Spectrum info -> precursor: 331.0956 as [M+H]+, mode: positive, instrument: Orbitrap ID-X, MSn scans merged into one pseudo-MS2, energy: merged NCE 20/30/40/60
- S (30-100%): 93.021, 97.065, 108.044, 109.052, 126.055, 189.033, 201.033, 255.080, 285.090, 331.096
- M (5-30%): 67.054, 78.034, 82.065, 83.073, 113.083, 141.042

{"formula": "C13H18N2O6S", "groups": "carboxylic acid, methoxy, sulfonamide, pyridine", "smiles": "COc1cncc(S(=O)(=O)NCC2(C(=O)O)CCOCC2)c1"}
